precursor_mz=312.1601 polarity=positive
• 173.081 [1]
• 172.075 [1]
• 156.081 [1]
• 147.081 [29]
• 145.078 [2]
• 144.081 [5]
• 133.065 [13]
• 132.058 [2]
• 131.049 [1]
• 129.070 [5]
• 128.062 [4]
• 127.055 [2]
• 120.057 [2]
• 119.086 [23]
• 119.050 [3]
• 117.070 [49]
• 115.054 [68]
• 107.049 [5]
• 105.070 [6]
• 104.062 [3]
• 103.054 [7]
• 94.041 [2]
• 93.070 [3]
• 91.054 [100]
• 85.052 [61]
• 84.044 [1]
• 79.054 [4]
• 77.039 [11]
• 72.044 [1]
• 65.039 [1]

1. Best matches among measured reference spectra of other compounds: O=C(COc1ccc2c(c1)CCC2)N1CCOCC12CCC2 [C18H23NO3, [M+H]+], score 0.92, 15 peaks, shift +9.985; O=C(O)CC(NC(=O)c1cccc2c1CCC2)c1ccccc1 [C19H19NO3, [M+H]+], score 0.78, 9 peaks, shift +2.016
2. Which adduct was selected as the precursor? [M+H]+
3. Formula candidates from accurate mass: C12H21N7OS (0.0 ppm), C12H27ClN3O2P (-0.4 ppm), C19H21NO3 (+2.2 ppm), C11H26ClN5OS (-5.9 ppm), C14H30ClNS2 (+6.4 ppm); 28 CHNOPSFCl formulas within 10 ppm
4. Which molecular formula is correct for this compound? C19H21NO3
5. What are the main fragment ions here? 115.054 C9H7+, 91.054 C7H7+, 85.052 C4H7NO+
6. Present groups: amide; benzene ring
7. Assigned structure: O=C(COc1ccc2c(c1)CCC2)NCCOc1ccccc1
8. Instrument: Bruker timsTOF Pro 2
9. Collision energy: 60 eV
10. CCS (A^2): 184.5
